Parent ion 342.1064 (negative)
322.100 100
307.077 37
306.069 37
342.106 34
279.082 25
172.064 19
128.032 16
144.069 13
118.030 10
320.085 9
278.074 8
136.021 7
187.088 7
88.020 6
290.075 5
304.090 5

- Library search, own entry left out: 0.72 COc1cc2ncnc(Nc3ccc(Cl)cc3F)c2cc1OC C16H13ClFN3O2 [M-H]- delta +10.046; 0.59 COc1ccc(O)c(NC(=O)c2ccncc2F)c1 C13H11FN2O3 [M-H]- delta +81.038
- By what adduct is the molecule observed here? [M-H]-
- So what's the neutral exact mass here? 343.1132
- Formulas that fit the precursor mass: C19H19FNO2P (-0.2 ppm), C18H15F2N3O2 (+1.3 ppm), C21H17N3S (-1.9 ppm), C16H20F2NO3P (-3.5 ppm), C12H18ClN7O3 (-6.7 ppm); 70 CHNOPSFCl formulas within 10 ppm
- Based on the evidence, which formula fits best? C18H15F2N3O2
- Fragment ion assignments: 322.100 C18H13FN3O2-; 307.077 C17H10FN3O2-; 306.069 C17H9FN3O2-; 172.064 C10H8N2O-; 128.032 C6H4F2N-
- Candidate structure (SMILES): COc1cccc(-c2nc(C(=O)Nc3ccc(F)cc3F)c(C)[nH]2)c1
- Instrument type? Bruker timsTOF Pro 2
- CE: stepped 20/40/60 eV
- CCS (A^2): 182.6
